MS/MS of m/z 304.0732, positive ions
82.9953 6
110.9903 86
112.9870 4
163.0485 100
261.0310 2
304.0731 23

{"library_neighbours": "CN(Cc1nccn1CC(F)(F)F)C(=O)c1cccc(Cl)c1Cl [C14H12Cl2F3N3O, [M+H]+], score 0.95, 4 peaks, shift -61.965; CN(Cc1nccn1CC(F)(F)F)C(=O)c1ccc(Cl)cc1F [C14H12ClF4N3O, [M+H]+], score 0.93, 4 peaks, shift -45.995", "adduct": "[M+H]+", "formula": "C12H12F3N3OS", "fragments": "163.0485 C6H6F3N2+; 110.9903 C5H3OS+; 82.9953 C4H3S+", "smiles": "O=C(c1cccs1)N(C)Cc1nccn1CC(F)(F)F", "instrument": "Bruker timsTOF Pro 2", "collision_energy": "stepped 20/40/60 eV", "ccs": "160.4"}
